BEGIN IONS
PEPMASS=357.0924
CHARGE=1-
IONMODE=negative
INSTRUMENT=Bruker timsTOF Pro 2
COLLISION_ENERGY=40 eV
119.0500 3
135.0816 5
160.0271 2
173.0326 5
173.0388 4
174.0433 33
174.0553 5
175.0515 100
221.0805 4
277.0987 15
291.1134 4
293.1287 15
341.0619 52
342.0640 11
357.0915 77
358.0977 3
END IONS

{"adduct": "[M-H]-", "precursor_ion": "C18H17N2O4S-", "formula": "C18H18N2O4S", "rdbe": "11", "groups": "imide; aniline nitrogen; sulfonamide; benzene ring", "smiles": "CC(C)c1cccc(S(=O)(=O)Nc2cccc3c2C(=O)N(C)C3=O)c1"}
